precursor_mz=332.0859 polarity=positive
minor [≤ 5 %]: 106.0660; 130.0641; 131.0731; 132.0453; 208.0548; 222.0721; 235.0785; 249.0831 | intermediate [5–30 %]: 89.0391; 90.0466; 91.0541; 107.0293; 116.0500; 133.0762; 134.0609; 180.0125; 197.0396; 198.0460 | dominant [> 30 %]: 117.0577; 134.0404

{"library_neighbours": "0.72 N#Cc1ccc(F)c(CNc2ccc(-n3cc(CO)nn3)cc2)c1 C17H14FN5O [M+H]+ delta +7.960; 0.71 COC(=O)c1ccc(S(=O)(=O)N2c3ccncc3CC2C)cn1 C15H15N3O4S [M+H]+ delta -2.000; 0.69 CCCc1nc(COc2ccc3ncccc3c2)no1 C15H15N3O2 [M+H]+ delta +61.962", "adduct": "[M+H]+", "neutral_mass": "331.0791", "formula": "C16H14FN3O2S", "fragments": "180.0125 C8H6NO2S+; 134.0404 C8H5FN+; 131.0731 C9H9N+; 117.0577 C8H7N+; 116.0500 C8H6N+; 107.0293 C7H4F+; 91.0541 C7H7+; 89.0391 C7H5+", "diagnostic_ions": "91.0541 = benzyl/tropylium", "smiles": "N#Cc1cc(F)ccc1CN1CCc2ccc(S(N)(=O)=O)cc21", "instrument": "Bruker timsTOF Pro 2", "collision_energy": "60 eV", "ccs": "172.8"}
